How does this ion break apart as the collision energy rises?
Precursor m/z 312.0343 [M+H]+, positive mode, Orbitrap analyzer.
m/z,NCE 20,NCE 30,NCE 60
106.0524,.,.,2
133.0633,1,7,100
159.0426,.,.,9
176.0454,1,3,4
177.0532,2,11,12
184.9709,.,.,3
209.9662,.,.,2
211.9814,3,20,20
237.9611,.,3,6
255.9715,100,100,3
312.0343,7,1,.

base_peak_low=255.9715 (C8H7BrN3O2+); base_peak_high=133.0633 (C7H7N3+)
FRAGMENTS: 255.9715 C8H7BrN3O2+, 211.9814 C7H7BrN3+, 177.0532 C8H7N3O2+, 133.0633 C7H7N3+
FORMULA: C12H14BrN3O2
SMILES: CC(C)(C)OC(=O)Nc1cc2cn[nH]c2cc1Br
